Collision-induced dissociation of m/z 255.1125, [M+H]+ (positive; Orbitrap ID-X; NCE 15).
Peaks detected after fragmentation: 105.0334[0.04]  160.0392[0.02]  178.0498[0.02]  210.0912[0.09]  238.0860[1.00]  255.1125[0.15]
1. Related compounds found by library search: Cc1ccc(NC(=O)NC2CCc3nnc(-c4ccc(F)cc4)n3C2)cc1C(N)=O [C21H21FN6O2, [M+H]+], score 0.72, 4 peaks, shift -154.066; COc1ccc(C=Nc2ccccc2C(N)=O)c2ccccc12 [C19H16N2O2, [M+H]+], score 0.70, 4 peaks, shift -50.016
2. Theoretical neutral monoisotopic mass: 254.1055
3. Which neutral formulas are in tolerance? C15H14N2O2 (-1.2 ppm), C7H18N4O4S (+1.4 ppm), C7H16ClFN6O (-2.3 ppm), C10H17F3N2S (-4.8 ppm), C8H11FN8O (+4.9 ppm); 10 CHNOPSFCl formulas within 5 ppm
4. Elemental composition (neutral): C15H14N2O2
5. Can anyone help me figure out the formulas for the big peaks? 238.0860 C15H12NO2+; 210.0912 C14H12NO+; 105.0334 C7H5O+
6. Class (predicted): Benzene and substituted derivatives / Benzophenones
7. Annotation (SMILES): c1(C(=O)c2cccc(CC(N)=O)c2N)ccccc1
8. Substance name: Nepafenac
